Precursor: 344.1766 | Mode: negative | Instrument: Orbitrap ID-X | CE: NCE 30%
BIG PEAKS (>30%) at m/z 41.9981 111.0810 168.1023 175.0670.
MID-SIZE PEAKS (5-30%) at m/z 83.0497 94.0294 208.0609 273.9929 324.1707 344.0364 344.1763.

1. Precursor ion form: [M-H]-
2. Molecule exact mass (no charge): 345.1853
3. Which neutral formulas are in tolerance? C14H24F5N3O (-0.2 ppm), C14H27N5O3S (+1.2 ppm), C14H25ClFN7 (-1.5 ppm), C19H24FN3O2 (-4.0 ppm), C10H26F2N7O2P (-4.3 ppm); 18 CHNOPSFCl formulas within 5 ppm
4. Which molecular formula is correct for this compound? C19H24FN3O2
5. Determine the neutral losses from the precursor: FH (hydrogen fluoride) to 324.1707
6. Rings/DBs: 9
7. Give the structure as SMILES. c1cc(-c2cnn(C)c2)cc(C(=O)NCC2(C)CCCCC2O)c1F
8. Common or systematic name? 2-fluoro-N-[(2-hydroxy-1-methylcyclohexyl)methyl]-5-(1-methyl-1H-pyrazol-4-yl)benzamide
